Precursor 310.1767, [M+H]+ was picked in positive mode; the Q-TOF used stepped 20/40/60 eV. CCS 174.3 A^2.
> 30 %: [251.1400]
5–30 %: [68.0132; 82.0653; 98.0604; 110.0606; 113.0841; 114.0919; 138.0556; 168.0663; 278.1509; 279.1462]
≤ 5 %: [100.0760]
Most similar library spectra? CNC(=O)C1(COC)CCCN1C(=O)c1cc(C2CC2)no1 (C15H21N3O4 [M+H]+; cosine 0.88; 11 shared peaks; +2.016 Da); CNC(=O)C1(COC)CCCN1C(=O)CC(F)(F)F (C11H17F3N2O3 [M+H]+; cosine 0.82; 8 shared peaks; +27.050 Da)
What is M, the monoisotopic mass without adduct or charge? 309.1689
Empirical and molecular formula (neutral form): C15H23N3O4
Rings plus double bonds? 6
Structure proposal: CNC(=O)C1(COC)CCCN1C(=O)c1cc(C(C)C)no1
